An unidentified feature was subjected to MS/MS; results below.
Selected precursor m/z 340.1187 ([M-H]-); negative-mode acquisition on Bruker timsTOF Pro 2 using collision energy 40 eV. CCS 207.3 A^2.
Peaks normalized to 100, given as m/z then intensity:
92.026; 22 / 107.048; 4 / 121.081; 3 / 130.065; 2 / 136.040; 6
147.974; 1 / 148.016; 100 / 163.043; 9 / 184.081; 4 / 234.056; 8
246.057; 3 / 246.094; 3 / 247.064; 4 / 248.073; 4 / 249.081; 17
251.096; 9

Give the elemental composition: C19H19NO5. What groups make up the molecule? carboxylic acid, amide, methoxy, benzene ring. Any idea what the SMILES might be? C(=O)(O)c1cccc2c1CCN(C(=O)c1cc(OC)ccc1OC)C2. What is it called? 2-(2,5-dimethoxybenzoyl)-1,2,3,4-tetrahydroisoquinoline-5-carboxylic acid.
